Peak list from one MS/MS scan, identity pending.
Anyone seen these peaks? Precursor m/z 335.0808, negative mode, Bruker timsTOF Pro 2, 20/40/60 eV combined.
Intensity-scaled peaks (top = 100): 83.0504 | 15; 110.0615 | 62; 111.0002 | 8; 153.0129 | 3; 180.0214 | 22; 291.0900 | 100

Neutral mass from [M-H]-: 335.0808 + 1.0073 = 336.0881 Da.
Mass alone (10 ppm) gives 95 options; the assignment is C16H17ClN2O4, error +1.2 ppm, RDBE 9.
MS2 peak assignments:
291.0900 C15H16ClN2O2-, loss of carbon dioxide (CO2)
180.0214 C9H7ClNO-, loss of C7H9NO3
153.0129 C8H6ClO-, loss of C8H10N2O3
111.0002 C6H4Cl-, loss of C10H12N2O4
110.0615 C6H8NO-, loss of C10H8ClNO3
83.0504 C5H7O-, loss of C11H9ClN2O3
Fragments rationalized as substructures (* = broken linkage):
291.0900 *C1(C(=O)N2CCN(C(=O)c3ccc(Cl)cc3)CC2)CC1
111.0002 *c1ccc(Cl)cc1
Answer: C16H17ClN2O4, O=C(c1ccc(Cl)cc1)N1CCN(C(=O)C2(C(=O)O)CC2)CC1
